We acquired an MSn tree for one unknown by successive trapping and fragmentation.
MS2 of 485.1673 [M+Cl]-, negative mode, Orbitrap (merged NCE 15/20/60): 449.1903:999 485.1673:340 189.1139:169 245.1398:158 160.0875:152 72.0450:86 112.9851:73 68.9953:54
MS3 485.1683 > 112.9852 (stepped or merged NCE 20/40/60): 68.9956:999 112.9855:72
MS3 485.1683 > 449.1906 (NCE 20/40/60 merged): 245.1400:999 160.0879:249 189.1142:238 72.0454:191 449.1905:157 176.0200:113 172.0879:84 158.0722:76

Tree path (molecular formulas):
C21H25ClF3N6O2- -(ClH)-> C21H24F3N6O2-
formula: C21H25F3N6O2
class: Pyridopyrimidines
name: Leniolisib
smiles: CCC(=O)N1CCC(Nc2ncnc3c2CN(c2cnc(OC)c(C(F)(F)F)c2)CC3)C1
